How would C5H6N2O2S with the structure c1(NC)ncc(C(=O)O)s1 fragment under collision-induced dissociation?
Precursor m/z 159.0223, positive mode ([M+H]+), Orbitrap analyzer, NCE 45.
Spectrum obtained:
"m/z","height","Annotation"
"74.006","100",""
"79.021","66",""
"100.009","61","C3H4N2S+"
"115.032","53","C4H7N2S+"
"58.995","32",""
"63.997","30",""
"159.022","16","C5H7N2O2S+"
"61.010","10",""
"97.993","8","C3H2N2S+"
"68.013","8",""
"72.998","7",""
"42.034","7",""
"143.999","5","C4H4N2O2S+"
